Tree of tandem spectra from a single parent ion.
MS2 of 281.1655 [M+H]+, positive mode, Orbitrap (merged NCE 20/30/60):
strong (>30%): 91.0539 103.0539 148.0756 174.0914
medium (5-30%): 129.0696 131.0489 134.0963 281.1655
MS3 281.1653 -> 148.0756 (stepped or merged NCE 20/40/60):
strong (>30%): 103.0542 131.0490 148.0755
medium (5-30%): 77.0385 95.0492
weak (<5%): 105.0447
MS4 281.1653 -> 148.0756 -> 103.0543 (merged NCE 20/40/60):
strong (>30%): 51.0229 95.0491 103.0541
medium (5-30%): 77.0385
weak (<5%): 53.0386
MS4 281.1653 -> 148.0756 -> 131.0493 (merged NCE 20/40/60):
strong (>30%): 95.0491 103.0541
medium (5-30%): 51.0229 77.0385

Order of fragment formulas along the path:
C18H21N2O+ -(C9H11N)-> C9H10NO+ -(CH3NO)-> C8H7+
C18H21N2O+ -(C9H11N)-> C9H10NO+ -(H3N)-> C9H7O+
formula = C18H20N2O
smiles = NCCN(Cc1ccccc1)C(=O)C1Cc2ccccc21
